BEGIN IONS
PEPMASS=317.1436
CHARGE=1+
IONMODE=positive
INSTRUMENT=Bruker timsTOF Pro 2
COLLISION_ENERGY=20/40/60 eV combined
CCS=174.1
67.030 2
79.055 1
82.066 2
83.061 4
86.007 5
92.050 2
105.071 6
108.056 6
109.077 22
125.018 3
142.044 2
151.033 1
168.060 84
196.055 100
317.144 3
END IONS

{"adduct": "[M+H]+", "neutral_mass": "316.1358", "formula": "C16H20N4OS", "smiles": "Cc1cc(N)nc(SC(C)C(=O)NCCc2ccccc2)n1"}
